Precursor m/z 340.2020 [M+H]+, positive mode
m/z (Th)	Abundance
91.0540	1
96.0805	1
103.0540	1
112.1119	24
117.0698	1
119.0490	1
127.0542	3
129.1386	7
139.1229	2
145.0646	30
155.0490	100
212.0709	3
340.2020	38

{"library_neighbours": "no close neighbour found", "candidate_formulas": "C20H25N3O2 (+0.1 ppm), C12H27ClFN7O (-0.7 ppm), C15H26ClN7 (+2.7 ppm), C18H30NO3P (-4.7 ppm); 14 CHNOPSFCl formulas within 5 ppm", "formula": "C20H25N3O2", "rdbe": "10", "smiles": "CN1CCC(CNC(=O)CNC(=O)c2ccc3ccccc3c2)CC1", "instrument": "Orbitrap ID-X", "collision_energy": "stepped or merged NCE 20/45/60"}
